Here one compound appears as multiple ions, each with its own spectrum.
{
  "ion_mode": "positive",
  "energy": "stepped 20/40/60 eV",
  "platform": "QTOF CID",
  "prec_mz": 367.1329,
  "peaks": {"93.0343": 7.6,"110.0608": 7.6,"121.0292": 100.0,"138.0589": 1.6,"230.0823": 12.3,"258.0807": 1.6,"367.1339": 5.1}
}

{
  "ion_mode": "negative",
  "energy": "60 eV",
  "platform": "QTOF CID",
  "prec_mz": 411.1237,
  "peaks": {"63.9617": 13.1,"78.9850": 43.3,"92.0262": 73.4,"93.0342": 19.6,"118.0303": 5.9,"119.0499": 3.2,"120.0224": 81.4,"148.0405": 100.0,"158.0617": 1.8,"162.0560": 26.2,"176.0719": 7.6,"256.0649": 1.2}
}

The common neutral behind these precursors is 366.1256 from 367.1329 as [M+H]+, 366.1255 from 411.1237 as [M+HCOO]-.
Formula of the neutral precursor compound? C17H22N2O5S. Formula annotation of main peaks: from the [M+H]+ precursor, 230.0823 C13H12NO3+; 121.0292 C7H5O2+; 110.0608 C6H8NO+; 93.0343 C6H5O+. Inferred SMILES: Cc1noc(C)c1COc1ccc(C(=O)NCCCS(C)(=O)=O)cc1.
